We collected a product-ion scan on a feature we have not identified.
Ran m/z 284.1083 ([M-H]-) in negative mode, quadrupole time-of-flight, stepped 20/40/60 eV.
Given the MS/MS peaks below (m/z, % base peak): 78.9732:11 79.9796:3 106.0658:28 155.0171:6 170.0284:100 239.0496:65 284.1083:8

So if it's [M-H]-, the molecule itself is 284.1083 + 1.0073 = 285.1156 Da.
We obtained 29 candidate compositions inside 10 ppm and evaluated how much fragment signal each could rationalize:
C10H13F2N7O +2.1 ppm, 93%
C12H19N3O3S +3.0 ppm, 100%
C7H20ClN7OS +6.0 ppm, 82%
C13H12FN7 +6.2 ppm, 93%
m/z 78.9732: HNO2S- (C12H19N3O3S); unassigned (C13H12FN7).
The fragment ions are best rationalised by C12H19N3O3S (delta +3.0 ppm, RDBE 5).
Product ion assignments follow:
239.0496 C10H11N2O3S-, loss of dimethylamine or ethylamine (C2H7N)
170.0284 C7H8NO2S-, loss of C5H10N2O
155.0171 C7H7O2S-, loss of C5H11N3O
78.9732 HNO2S-, loss of C12H17N2O
Which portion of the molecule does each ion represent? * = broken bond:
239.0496 *C(=O)NCCNS(=O)(=O)c1ccccc1C
170.0284 *NS(=O)(=O)c1ccccc1C
155.0171 *S(=O)(=O)c1ccccc1C
78.9732 *NS(*)(=O)=O
Answer: C12H19N3O3S, Cc1ccccc1S(=O)(=O)NCCNC(=O)N(C)C
